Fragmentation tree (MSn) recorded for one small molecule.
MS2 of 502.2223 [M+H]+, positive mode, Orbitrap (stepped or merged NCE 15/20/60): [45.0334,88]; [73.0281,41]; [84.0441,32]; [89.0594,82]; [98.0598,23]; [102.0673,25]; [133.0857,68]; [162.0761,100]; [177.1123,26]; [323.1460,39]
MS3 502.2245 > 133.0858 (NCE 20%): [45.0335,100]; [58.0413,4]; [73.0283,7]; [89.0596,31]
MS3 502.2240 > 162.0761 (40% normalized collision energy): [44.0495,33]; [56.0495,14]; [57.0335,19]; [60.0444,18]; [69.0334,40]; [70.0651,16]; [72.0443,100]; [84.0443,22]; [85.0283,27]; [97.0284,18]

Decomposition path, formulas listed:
C18H36N3O13+ -(C12H23N3O10)-> C6H13O3+
C18H36N3O13+ -(C12H24N2O9)-> C6H12NO4+
FORMULA: C18H35N3O13
SMILES: C1(N)C(OC2C(CO)OC(O)C(N)C2O)OC(CO)C(OC2OC(CO)C(O)C(O)C2N)C1O
NAME: D-Glucosaminide
